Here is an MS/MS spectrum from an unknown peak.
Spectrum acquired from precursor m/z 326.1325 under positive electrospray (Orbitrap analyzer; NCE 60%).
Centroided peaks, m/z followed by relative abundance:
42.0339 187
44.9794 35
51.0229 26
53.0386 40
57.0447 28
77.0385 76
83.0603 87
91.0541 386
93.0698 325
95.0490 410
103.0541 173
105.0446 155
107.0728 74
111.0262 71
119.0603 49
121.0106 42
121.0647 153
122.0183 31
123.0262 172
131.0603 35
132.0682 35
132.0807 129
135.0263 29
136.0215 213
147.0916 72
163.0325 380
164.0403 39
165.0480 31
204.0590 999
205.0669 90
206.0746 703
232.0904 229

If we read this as [M+H]+, the neutral should be 326.1325 - 1.0073 = 325.1252 Da.
23 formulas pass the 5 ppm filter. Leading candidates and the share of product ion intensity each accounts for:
C18H19N3OS +1.0 ppm, 100%
C10H15N9O4 +1.6 ppm, 90%
C8H17F2N9OS +2.3 ppm, 92%
C15H20FN3O2S -2.5 ppm, 100%
C15H17F2N3O3 +4.4 ppm, 81%
Tie-break: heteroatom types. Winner C18H19N3OS (+1.0 ppm, RDBE 11); runner-up C15H20FN3O2S needs more element kinds.
Fragment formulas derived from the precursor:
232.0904 C12H14N3S+, loss of C6H6O
206.0746 C10H12N3S+, loss of C8H8O
204.0590 C10H10N3S+, loss of C8H10O
103.0541 C8H7+, loss of C10H13N3OS
95.0490 C6H7O+, loss of C12H13N3S
93.0698 C7H9+, loss of C11H11N3OS
91.0541 C7H7+, loss of C11H13N3OS
Fragmentation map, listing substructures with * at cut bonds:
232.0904 *CCSc1nnc(C)n1-c1cccc(C)c1
206.0746 *Sc1nnc(C)n1-c1cccc(C)c1
204.0590 *Sc1nnc(C)n1-c1cccc(C)c1
95.0490 *Oc1ccccc1
Hence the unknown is Cc1nnc(SCCOc2ccccc2)n1-c1cccc(C)c1, corresponding to C18H19N3OS.
